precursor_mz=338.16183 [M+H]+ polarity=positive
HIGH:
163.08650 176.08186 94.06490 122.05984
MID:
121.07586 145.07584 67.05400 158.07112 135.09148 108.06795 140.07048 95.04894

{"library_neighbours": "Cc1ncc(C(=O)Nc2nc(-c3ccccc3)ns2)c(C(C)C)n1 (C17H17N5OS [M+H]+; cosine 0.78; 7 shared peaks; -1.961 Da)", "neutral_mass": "337.1539", "candidate_formulas": "C18H19N5O2 (+2.0 ppm), C16H24N3O3P (-2.9 ppm), C15H23ClF3N3 (+3.8 ppm); 20 CHNOPSFCl formulas within 5 ppm", "formula": "C18H19N5O2", "precursor_ion": "C18H20N5O2+", "fragments": "176.08186 C9H10N3O+; 163.08650 C9H11N2O+; 158.07112 C9H8N3+; 145.07584 C9H9N2+; 135.09148 C8H11N2+; 121.07586 C7H9N2+; 95.04894 C6H7O+; 67.05400 C5H7+", "groups": "ester, benzene ring, pyrimidine", "smiles": "Cc1ncc(C(=O)Oc2ccc(-c3ncn(C)n3)cc2)c(C(C)C)n1", "instrument": "Orbitrap ID-X", "collision_energy": "NCE 45"}
